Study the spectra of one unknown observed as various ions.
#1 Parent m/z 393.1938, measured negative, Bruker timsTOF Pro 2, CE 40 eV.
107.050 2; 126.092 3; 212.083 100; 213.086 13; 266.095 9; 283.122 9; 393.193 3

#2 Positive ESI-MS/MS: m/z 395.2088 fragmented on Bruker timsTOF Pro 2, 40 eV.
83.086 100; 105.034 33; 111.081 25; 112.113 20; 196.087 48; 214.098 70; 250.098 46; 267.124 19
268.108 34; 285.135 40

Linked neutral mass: 394.2011 from 393.1938 as [M-H]-, 394.2015 from 395.2088 as [M+H]+
1. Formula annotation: C22H26N4O3
2. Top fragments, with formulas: from the [M-H]- precursor, 266.095 C15H12N3O2-; 212.083 C12H10N3O-
3. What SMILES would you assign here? C1CCCCC1C(=O)NCCC(=O)Nc1ccc(NC(=O)c2ccccc2)nc1
